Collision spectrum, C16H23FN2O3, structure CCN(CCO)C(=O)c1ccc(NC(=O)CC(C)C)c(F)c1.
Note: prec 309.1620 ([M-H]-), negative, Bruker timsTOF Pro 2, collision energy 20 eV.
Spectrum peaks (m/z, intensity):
174.093   104 [C11H12NO-] / 218.082   130 [C12H12NO3-] / 245.129   91 [C14H17N2O2-] / 257.131   58 / 259.145   66 [C15H19N2O2-] / 261.125   76 [C14H17N2O3-] / 289.157   1000 [C16H21N2O3-] / 309.162   322 [C16H22FN2O3-]
Ion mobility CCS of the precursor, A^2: 182.9
